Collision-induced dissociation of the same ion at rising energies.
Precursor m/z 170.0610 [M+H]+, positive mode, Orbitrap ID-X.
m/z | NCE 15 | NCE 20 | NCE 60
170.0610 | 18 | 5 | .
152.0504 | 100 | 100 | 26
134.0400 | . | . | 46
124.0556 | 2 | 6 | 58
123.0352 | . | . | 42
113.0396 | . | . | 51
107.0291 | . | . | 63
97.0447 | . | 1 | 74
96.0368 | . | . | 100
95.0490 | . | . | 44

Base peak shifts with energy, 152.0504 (C8H7FNO+) first, then 96.0368 (C6H5F+) at the top of the ramp.
Write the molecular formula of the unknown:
C8H8FNO2
Give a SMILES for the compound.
CNc1ccc(F)cc1C(=O)O
